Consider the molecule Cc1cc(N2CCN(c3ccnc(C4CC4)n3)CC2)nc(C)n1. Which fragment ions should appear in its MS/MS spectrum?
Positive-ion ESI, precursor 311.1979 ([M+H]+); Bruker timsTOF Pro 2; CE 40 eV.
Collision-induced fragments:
Major [>30%]: m/z 150.1030 [C8H12N3+],188.1187 [C11H14N3+]
Moderate [5-30%]: m/z 94.0654,109.0763 [C6H9N2+],119.0611 [C7H7N2+],123.0918,162.1034 [C9H12N3+],176.1187 [C10H14N3+]
Minor [<5%]: m/z 107.0607 [C6H7N2+],121.0767 [C7H9N2+],122.0842,135.0921 [C8H11N2+],311.1971 [C17H23N6+]
